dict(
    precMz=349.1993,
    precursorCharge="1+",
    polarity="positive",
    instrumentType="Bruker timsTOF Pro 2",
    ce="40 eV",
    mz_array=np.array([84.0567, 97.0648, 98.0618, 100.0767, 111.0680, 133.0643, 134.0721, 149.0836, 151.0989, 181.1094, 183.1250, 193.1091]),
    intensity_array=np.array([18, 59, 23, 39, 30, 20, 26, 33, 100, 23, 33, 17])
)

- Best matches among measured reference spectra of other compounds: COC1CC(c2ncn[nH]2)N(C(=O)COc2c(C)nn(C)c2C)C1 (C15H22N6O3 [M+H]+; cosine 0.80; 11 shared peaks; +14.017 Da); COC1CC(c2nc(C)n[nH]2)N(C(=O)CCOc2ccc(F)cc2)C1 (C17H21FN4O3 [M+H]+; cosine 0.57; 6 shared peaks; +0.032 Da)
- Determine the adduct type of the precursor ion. [M+H]+
- Candidate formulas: C21H29FOS (-0.8 ppm), C16H24N6O3 (+3.0 ppm), C10H26F2N6O5 (-3.6 ppm), C11H24F4N6O2 (+6.7 ppm), C13H25F5N4O (-8.1 ppm); 37 CHNOPSFCl formulas within 10 ppm
- Proposed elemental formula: C16H24N6O3
- Structure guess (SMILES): COC1CC(c2nc(C)n[nH]2)N(C(=O)COc2c(C)nn(C)c2C)C1
